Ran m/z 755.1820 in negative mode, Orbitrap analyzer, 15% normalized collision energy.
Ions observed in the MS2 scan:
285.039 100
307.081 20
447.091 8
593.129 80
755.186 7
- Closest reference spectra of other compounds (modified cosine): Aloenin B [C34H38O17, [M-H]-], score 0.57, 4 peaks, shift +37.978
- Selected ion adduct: [M-H]-
- State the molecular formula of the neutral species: C36H36O18
- Precursor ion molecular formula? C36H35O18-
- Note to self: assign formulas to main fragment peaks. 593.129 C30H25O13-, 447.091 C21H19O11-, 307.081 C15H15O7-, 285.039 C15H9O6-
- Which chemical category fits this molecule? Flavonoids / Flavonoid glycosides
- Biosynthetic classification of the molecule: Shikimates and Phenylpropanoids / Flavonoids / Flavonols
- What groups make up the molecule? ester; phenol; alcohol; glycoside; benzene ring
- Assigned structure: C1(O)C(O)C(CO)OC(Oc2cc(O)c3c(=O)c(OC4OC(CO)C(O)C(O)C4OC(=O)C=Cc4ccc(O)cc4)c(-c4ccc(O)cc4)oc3c2)C1O
